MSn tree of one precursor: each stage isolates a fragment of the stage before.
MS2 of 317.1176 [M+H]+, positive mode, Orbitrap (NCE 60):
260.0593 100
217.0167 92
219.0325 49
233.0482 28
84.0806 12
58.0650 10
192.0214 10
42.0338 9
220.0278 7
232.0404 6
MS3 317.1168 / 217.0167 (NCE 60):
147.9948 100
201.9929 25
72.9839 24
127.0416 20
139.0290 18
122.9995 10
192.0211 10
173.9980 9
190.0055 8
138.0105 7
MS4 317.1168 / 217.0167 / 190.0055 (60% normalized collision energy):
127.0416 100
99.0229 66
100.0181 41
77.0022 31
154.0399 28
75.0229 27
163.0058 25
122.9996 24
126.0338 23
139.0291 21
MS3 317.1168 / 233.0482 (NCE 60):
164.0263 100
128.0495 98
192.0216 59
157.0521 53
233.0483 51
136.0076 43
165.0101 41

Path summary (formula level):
C16H18ClN4O+, minus C5H12N2 gives C11H6ClN2O+, minus CHN gives C10H5ClNO+
FORMULA	C16H17ClN4O
SMILES	Cc1nc(N2CCN(C)CC2)c2oc3ccc(Cl)cc3c2n1
NAME	H4 Receptor antagonist 1
